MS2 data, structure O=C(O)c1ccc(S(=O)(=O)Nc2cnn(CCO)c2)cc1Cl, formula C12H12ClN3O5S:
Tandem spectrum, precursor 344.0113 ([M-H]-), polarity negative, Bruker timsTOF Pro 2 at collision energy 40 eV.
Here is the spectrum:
111.001:15[C6H4Cl-] 174.963:100[C6H4ClO2S-] 179.038:2 191.026:4 254.988:11 300.023:11[C11H11ClN3O3S-]
